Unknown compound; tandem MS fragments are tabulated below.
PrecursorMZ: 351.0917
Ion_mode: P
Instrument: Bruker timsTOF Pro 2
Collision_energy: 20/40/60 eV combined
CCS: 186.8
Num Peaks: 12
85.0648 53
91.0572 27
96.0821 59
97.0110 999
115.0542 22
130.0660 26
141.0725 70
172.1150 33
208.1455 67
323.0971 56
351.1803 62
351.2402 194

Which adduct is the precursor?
[M+H-NH3]+
How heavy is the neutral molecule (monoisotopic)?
367.1103
Top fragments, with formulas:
323.0971 C17H15N4OS+; 97.0110 C5H5S+
Annotation, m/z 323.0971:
C17H15N4OS+
Neutral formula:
C18H17N5O2S
Note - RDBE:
13
Inferred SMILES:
NC(=O)C1Cc2ccccc2CN1C(=O)c1cn(Cc2cccs2)nn1
